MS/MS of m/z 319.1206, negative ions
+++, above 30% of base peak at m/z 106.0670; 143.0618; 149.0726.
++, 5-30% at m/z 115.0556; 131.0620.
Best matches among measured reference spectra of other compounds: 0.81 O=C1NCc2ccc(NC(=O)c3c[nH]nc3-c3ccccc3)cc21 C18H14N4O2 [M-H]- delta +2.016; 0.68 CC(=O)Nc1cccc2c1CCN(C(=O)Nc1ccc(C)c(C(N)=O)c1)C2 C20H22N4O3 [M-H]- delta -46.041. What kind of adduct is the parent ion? [M-H]-. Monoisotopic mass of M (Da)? 320.1273. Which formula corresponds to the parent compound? C18H16N4O2. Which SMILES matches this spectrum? Cc1cc(NC(=O)c2c[nH]nc2-c2ccccc2)ccc1C(N)=O. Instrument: Bruker timsTOF Pro 2. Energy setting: 40 eV. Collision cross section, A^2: 182.3.
